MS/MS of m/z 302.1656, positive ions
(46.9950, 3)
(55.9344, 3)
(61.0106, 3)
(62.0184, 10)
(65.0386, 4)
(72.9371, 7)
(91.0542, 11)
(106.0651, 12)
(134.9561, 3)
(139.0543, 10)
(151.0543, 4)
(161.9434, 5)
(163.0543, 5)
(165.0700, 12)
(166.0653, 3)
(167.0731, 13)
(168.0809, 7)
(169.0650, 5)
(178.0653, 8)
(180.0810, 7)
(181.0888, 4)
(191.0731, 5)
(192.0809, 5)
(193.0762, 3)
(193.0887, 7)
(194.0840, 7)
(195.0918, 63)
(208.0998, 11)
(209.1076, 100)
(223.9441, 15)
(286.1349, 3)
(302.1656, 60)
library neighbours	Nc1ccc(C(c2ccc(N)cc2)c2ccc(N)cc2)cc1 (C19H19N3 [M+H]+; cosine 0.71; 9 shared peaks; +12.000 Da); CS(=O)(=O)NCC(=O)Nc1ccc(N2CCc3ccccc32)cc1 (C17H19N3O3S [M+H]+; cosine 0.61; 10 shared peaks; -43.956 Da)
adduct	[M+H]+
neutral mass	301.1579
formula	C20H19N3
precursor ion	C20H20N3+
class	Benzene and substituted derivatives / Diphenylmethanes
smiles	CC1=CC(=C(c2ccc(N)cc2)c2ccc(N)cc2)C=CC1=N
name	4-[(4-Aminophenyl)(4-iminocyclohexa-2,5-dien-1-ylidene)methyl]-2-methylaniline
instrument	Orbitrap ID-X, MSn scans merged into one pseudo-MS2
collision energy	NCE 20/40/60 merged
